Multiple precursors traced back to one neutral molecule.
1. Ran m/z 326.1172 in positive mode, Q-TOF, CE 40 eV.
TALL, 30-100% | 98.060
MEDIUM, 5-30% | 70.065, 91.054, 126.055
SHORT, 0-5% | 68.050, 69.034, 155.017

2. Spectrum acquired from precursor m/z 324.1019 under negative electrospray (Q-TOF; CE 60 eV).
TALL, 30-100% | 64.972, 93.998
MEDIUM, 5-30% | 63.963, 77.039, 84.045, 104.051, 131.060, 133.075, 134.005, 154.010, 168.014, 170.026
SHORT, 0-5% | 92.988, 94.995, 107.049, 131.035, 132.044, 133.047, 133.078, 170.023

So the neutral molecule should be 325.1099 from 326.1172 as [M+H]+; 325.1092 from 324.1019 as [M-H]-.
{"formula": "C14H19N3O4S", "fragments": "from the [M-H]- precursor, 170.026 C10H4NO2-; 93.998 CH4NO2S-; 84.045 C4H6NO-; 64.972 HO2S-; 63.963 O2S-", "name": "N-{[3-(methylsulfamoyl)phenyl]methyl}-2-(2-oxopyrrolidin-1-yl)acetamide", "smiles": "CNS(=O)(=O)c1cccc(CNC(=O)CN2CCCC2=O)c1"}
